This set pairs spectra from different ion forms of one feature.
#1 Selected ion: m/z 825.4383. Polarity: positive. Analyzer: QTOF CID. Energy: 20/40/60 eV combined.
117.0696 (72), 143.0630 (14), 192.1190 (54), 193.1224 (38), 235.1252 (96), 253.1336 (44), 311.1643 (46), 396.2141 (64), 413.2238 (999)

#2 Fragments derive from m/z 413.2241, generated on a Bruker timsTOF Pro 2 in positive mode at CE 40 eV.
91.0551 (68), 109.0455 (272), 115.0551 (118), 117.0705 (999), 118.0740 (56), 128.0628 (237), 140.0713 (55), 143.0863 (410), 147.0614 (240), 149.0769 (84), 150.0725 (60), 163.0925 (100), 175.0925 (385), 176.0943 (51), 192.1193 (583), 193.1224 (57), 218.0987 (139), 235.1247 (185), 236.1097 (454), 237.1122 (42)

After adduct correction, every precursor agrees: 412.2155 from 825.4383 as [2M+H]+, 412.2168 from 413.2241 as [M+H]+.
{"formula": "C24H29FN2O3", "fragments": "from the [M+H]+ precursor, 236.1097 C13H15FNO2+, 192.1193 C12H15FN+, 175.0925 C12H12F+, 147.0614 C10H8F+, 109.0455 C7H6F+", "smiles": "O=C(NC1CCOC(c2ccccc2)C1)N1CCC(O)(Cc2ccc(F)cc2)CC1"}
